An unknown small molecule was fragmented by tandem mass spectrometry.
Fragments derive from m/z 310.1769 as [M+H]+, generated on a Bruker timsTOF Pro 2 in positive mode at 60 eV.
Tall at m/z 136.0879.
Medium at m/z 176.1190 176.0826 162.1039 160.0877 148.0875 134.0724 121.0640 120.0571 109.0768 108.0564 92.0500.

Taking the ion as [M+H]+, the neutral mass is 310.1769 - 1.0073 = 309.1696 Da.
With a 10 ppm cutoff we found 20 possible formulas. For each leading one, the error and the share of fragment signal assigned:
C16H19N7 -1.8 ppm, 100%
C15H23N3O4 +2.5 ppm, 100%
C13H20FN7O -5.5 ppm, 100%
C16H24FN3S +6.9 ppm, 94%
C15H24ClN5 -7.8 ppm, 100%
Same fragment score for C15H23N3O4 and C16H19N7; reported formula C15H23N3O4 (error +2.5 ppm, RDBE 6).
Fragment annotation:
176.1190 C10H14N3+, loss of C5H10O4
176.0826 C9H10N3O+, loss of C6H14O3
162.1039 C9H12N3+, loss of C6H12O4
160.0877 C9H10N3+, loss of C6H14O4
136.0879 C7H10N3+, loss of C8H14O4
120.0571 C6H6N3+, loss of C9H18O4
108.0564 C5H6N3+, loss of C10H18O4
Bond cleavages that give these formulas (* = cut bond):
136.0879 *c1nnc2n1CCC(*)CC2
Answer: C15H23N3O4, n1nc(C2(OCC)CCOC2)n2c1CCC(C(=O)OC)CC2
